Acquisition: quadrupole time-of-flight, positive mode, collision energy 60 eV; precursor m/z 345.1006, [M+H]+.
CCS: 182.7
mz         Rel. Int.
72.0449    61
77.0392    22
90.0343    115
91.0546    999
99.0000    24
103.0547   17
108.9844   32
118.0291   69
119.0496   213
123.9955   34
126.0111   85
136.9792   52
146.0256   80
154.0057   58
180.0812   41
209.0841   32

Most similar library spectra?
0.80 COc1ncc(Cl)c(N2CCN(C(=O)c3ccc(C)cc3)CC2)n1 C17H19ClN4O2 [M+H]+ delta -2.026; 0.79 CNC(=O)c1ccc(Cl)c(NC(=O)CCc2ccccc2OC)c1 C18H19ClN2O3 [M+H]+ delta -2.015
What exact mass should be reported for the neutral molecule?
344.0928
State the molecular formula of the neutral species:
C18H17ClN2O3
PRECURSOR_FORMULA:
C18H18ClN2O3+
Name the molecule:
N-[2-chloro-5-(dimethylcarbamoyl)phenyl]-2,3-dihydro-1-benzofuran-3-carboxamide
Inferred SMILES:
CN(C)C(=O)c1ccc(Cl)c(NC(=O)C2COc3ccccc32)c1
